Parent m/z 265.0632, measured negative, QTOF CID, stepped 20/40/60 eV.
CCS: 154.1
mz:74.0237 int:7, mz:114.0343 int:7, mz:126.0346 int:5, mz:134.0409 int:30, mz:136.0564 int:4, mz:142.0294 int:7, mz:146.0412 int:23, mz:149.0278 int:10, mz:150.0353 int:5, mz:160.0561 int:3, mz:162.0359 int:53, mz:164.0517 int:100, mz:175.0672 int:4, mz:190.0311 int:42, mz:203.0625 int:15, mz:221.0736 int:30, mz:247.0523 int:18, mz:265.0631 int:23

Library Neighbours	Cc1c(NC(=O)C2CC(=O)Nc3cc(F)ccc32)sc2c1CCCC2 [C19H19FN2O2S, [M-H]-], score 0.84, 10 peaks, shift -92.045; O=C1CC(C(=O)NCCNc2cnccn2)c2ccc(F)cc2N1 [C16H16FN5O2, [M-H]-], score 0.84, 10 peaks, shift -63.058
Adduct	[M-H]-
Candidate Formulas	C12H11FN2O4 (+0.7 ppm), C8H15F4O3P (+3.7 ppm), C11H16ClFO4 (-6.2 ppm), C10H16F2N2S2 (-6.8 ppm), C10H10F4N2O2 (+9.9 ppm); 33 CHNOPSFCl formulas within 10 ppm
Formula	C12H11FN2O4
Fragments	190.0311 C10H5FNO2-, 164.0517 C9H7FNO-, 162.0359 C9H5FNO-
Diagnostic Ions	74.0237 = glycinate
Smiles	O=C(O)CNC(=O)C1CC(=O)Nc2cc(F)ccc21
